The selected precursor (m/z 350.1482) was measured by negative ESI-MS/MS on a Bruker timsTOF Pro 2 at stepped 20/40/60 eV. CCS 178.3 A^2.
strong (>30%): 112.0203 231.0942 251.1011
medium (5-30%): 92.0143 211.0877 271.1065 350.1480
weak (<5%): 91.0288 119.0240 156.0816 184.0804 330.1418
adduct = [M-H]-
neutral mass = 351.1558
formula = C18H20F3N3O
precursor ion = C18H19F3N3O-
name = (3S,4S)-1-benzyl-N-[(1H-pyrrol-2-yl)methyl]-4-(trifluoromethyl)pyrrolidine-3-carboxamide
smiles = O=C(NCc1ccc[nH]1)C1CN(Cc2ccccc2)CC1C(F)(F)F
